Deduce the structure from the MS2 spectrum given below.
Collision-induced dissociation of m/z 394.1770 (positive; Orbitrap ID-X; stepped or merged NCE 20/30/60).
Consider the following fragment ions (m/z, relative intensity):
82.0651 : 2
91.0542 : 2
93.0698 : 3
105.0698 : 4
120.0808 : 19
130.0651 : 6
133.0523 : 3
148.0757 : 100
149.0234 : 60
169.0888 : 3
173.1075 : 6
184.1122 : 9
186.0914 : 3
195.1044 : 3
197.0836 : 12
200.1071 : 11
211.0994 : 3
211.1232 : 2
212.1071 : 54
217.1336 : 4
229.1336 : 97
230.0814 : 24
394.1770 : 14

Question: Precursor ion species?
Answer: [M+H]+
Question: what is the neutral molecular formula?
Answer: C22H23N3O4
Question: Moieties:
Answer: amide; lactam; aniline nitrogen; benzene ring; piperidine
Question: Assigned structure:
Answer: Cc1ccc2c(c1)C(=O)NC1(CCN(C(=O)c3ccc4c(c3)OCO4)CC1)N2C
